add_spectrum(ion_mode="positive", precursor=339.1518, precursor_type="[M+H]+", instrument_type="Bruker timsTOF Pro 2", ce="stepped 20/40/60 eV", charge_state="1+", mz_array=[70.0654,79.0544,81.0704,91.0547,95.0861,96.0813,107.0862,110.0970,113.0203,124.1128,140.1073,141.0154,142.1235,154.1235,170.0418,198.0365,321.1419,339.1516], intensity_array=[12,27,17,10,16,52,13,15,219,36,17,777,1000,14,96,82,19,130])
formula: C17H20F2N2O3
groups: amide, benzene ring, piperidine, aryl fluoride
smiles: C(NC(=O)c1cc(F)cc(F)c1)C(=O)N1CCCC2COCCC21
name: 3,5-difluoro-N-(2-{octahydro-1H-pyrano[4,3-b]pyridin-1-yl}-2-oxoethyl)benzamide
